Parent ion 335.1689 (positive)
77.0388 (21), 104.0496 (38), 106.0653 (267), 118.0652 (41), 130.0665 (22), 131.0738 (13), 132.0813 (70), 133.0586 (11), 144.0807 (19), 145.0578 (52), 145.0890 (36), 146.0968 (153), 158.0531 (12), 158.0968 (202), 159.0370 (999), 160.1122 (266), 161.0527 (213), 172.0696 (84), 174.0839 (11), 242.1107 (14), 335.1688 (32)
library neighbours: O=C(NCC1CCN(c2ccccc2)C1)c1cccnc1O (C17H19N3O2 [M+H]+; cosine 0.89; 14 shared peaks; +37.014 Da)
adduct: [M+H]+
neutral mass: 334.1605
candidate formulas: C15H25F2N2O2P (-1.6 ppm), C17H20F2N4O (+3.3 ppm), C13H25F3O6 (+3.9 ppm); 36 CHNOPSFCl formulas within 10 ppm
formula: C17H20F2N4O
precursor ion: C17H21F2N4O+
fragments: 160.1122 C11H14N+, 159.0370 C6H5F2N2O+, 106.0653 C7H8N+
rdbe: 9
smiles: Cn1nc(C(=O)NCC2CCN(c3ccccc3)C2)cc1C(F)F
instrument: Bruker timsTOF Pro 2
collision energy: 40 eV
ccs: 179.1
